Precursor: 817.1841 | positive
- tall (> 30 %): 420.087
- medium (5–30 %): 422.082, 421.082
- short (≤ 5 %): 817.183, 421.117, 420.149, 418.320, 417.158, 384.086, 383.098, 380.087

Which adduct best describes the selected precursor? [2M+Na]+. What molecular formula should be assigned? C18H21Cl2N3O3. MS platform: Bruker timsTOF Pro 2. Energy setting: 20/40/60 eV combined. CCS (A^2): 270.1.
